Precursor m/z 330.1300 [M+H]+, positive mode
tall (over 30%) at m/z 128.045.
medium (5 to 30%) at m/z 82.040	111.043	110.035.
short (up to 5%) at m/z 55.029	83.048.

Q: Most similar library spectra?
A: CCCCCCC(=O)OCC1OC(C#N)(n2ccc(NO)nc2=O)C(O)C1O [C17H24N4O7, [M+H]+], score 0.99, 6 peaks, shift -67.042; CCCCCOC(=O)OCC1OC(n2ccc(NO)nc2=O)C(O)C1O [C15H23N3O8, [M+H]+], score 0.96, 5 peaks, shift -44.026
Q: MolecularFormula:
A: C13H19N3O7
Q: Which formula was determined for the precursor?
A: C13H20N3O7+
Q: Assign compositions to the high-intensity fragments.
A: 128.045 C4H6N3O2+; 111.043 C4H5N3O+; 110.035 C4H4N3O+; 82.040 C3H4N3+
Q: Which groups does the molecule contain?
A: ester; alcohol; pyrimidine
Q: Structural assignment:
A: CC(C)C(=O)OCC1OC(n2ccc(NO)nc2=O)C(O)C1O
Q: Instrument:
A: Orbitrap ID-X
Q: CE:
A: NCE 60%
